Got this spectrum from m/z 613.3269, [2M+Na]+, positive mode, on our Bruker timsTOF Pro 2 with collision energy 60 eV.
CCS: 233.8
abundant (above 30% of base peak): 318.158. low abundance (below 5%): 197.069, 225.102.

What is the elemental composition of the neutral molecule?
C18H21N3O
Detected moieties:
lactam, tertiary amine, benzene ring, pyridine
Structure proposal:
CCN(Cc1ccccn1)C1CCN(c2ccccc2)C1=O
